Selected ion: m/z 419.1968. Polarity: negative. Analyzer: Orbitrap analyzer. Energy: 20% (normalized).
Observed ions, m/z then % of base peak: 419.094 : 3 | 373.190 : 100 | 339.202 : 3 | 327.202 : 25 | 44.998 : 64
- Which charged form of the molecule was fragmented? [M+HCOO]-
- Mass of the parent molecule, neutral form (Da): 374.1988
- What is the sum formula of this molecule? C16H30N4O4S
- Can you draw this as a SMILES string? NCCOCCOCCNC(=O)CCCCC1SCC2NC(=O)NC21
